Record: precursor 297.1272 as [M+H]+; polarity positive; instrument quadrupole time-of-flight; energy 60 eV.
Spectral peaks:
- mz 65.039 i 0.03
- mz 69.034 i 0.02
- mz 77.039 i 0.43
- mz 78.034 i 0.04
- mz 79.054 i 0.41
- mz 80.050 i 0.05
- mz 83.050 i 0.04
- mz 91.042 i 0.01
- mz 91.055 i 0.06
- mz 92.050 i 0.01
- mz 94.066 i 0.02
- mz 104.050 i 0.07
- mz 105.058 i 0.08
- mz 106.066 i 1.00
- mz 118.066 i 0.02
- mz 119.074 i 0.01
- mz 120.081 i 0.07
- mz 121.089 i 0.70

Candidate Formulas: C14H20N2O3S (+1.6 ppm), C11H21FN2O4S (-2.3 ppm), C9H15F3N6O2 (-3.2 ppm), C11H18F2N2O5 (+5.2 ppm), C12H17FN6S (-6.8 ppm); 34 CHNOPSFCl formulas within 10 ppm
Formula: C14H20N2O3S
Precursor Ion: C14H21N2O3S+
Smiles: CN(C)c1cccc(S(=O)(=O)N2CC(O)(C3CC3)C2)c1
